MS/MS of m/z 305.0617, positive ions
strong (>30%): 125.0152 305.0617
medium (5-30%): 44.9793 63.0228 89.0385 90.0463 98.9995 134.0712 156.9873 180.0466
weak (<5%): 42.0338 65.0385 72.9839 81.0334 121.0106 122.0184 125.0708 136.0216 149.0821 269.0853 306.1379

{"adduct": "[M+H]+", "formula": "C14H13ClN4S", "precursor_ion": "C14H14ClN4S+", "fragments": "269.0853 C14H13N4S+; 180.0466 C7H8N4S+; 156.9873 C7H6ClS+; 125.0152 C7H6Cl+; 90.0463 C7H6+; 89.0385 C7H5+; 44.9793 CHS+", "groups": "thioether; benzene ring; pyrimidine; aryl chloride", "smiles": "c1(C)cc(C)nc2nnc(SCc3ccccc3Cl)n12", "instrument": "Orbitrap ID-X, MSn scans merged into one pseudo-MS2", "collision_energy": "merged NCE 20/40/45/60"}
